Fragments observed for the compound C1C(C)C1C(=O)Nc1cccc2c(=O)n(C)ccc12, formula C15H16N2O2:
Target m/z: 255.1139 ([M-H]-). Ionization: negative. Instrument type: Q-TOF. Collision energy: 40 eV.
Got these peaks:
LARGE (> 30 %): 158.0488 [C9H6N2O-] 173.0724 [C10H9N2O-]. MEDIUM (5–30 %): 185.0355 [C10H5N2O2-]. SMALL (≤ 5 %): 180.0819.
